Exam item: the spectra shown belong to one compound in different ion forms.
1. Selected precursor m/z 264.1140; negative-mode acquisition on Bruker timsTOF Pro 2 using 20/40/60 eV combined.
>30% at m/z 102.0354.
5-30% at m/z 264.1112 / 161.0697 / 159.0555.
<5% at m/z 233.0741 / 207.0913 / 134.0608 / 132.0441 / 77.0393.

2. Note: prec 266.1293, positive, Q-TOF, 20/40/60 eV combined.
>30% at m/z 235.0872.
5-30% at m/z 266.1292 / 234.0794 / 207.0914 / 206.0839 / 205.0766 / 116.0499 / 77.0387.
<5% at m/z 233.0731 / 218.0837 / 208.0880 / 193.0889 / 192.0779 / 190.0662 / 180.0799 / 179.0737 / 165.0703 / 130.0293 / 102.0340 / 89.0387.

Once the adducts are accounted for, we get 265.1213 from 264.1140 as [M-H]-; 265.1220 from 266.1293 as [M+H]+.
1. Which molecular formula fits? C16H15N3O
2. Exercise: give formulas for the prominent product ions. from the [M+H]+ precursor, 235.0872 C15H11N2O+, 234.0794 C15H10N2O+, 206.0839 C14H10N2+, 205.0766 C14H9N2+, 77.0387 C6H5+
3. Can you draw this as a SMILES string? CNC(=O)c1ccccc1NCc1ccccc1C#N
